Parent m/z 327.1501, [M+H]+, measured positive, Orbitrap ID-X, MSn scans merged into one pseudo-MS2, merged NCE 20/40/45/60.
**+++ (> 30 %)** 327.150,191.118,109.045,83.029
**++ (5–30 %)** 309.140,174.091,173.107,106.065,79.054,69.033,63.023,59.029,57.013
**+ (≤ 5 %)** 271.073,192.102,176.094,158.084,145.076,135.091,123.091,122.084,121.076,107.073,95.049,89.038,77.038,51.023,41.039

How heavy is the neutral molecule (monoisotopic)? 326.1431. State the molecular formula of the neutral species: C19H19FN2O2. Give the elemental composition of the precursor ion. C19H20FN2O2+. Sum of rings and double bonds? 11. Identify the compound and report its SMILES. Cc1ccc(NC(=O)Cc2ccc(F)cc2)cc1N1CCCC1=O.
